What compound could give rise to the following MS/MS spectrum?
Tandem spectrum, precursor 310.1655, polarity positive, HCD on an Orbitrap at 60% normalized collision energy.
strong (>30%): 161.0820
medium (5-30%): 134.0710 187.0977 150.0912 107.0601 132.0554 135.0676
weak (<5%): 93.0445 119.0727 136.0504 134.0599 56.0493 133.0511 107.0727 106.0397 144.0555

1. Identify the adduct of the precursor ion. [M+H]+
2. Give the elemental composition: C17H19N5O
3. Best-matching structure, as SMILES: COc1cccc(N2CCN(c3nccn4nccc34)CC2)c1
